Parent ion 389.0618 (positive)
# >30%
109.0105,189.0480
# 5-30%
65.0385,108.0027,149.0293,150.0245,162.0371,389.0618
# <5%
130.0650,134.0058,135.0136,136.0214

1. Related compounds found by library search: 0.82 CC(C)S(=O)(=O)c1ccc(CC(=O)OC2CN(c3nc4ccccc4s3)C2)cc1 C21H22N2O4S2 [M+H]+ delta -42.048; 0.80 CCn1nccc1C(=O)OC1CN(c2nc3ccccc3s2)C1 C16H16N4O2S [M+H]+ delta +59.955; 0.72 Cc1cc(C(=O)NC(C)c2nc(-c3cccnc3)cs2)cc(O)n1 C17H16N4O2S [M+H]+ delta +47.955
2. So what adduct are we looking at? [M+H]+
3. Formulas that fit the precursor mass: C17H18ClFO5S (-0.6 ppm), C18H16N2O4S2 (-1.6 ppm), C26H9FO3 (+2.5 ppm); 110 CHNOPSFCl formulas within 5 ppm
4. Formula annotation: C18H16N2O4S2
5. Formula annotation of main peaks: 189.0480 C10H9N2S+; 162.0371 C9H8NS+; 150.0245 C7H6N2S+; 136.0214 C7H6NS+; 135.0136 C7H5NS+; 134.0058 C7H4NS+; 109.0105 C6H5S+; 108.0027 C6H4S+
6. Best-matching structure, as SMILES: CS(=O)(=O)c1cccc(C(=O)OC2CN(c3nc4ccccc4s3)C2)c1
7. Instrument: Orbitrap ID-X, MSn scans merged into one pseudo-MS2
8. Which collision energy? NCE 20/30/40/60 merged
